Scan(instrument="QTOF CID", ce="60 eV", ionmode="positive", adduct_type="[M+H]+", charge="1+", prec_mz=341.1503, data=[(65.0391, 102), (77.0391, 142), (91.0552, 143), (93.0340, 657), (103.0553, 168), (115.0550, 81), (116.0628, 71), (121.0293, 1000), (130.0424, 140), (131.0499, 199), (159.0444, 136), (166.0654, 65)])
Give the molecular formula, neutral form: C19H20N2O4. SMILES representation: NC(=O)c1cccc(NC(=O)c2cccc(OCC3CCCO3)c2)c1.
